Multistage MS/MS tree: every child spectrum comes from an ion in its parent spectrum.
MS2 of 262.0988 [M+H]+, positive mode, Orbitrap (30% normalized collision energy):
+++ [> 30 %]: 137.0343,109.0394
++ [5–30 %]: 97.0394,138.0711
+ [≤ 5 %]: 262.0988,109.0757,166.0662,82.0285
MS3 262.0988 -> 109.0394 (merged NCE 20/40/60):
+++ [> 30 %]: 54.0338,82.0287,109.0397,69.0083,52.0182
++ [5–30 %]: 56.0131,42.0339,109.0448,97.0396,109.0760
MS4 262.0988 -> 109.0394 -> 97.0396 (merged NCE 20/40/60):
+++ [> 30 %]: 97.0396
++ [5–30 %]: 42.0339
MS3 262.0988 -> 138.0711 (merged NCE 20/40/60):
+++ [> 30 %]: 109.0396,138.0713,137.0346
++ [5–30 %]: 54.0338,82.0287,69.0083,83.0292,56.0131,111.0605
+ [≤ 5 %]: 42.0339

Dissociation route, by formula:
C13H13FN3O2+ -(C8H8FNO)-> C5H5N2O+ -(C)-> C4H5N2O+
C13H13FN3O2+ -(C5H4N2O2)-> C8H9FN+
- Assigned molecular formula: C13H12FN3O2
- Predicted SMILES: Cc1cc(NC(=O)Cn2cccnc2=O)ccc1F
